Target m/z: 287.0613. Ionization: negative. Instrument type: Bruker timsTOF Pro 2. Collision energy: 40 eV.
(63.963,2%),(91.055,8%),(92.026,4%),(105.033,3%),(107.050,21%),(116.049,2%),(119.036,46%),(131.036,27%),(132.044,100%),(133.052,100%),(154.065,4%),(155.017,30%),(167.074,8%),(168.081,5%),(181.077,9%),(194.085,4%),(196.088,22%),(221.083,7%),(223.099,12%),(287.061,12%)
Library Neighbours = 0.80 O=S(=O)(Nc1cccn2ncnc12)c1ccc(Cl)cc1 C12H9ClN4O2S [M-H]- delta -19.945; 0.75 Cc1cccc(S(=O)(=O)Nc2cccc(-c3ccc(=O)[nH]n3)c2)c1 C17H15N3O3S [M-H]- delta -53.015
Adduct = [M-H]-
Neutral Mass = 288.0681
Formula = C13H12N4O2S
Fragments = 155.017 C7H7O2S-; 133.052 C6H5N4-; 131.036 C6H3N4-; 91.055 C7H7-
Smiles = Cc1cccc(S(=O)(=O)Nc2ccc3nncn3c2)c1
